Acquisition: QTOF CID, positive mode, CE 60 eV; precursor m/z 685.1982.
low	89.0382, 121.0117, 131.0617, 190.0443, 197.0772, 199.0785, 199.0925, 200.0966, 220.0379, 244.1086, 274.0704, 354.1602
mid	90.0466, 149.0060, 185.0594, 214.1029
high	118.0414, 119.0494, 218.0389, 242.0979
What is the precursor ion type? [2M+H]+. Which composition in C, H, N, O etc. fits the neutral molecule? C17H15FN4OS. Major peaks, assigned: 242.0979 C15H13FNO+; 214.1029 C14H13FN+; 149.0060 C8H5OS+; 119.0494 C8H7O+. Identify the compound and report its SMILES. Cc1ccc(NC(=O)c2ccc(CSc3nnc[nH]3)cc2)c(F)c1.
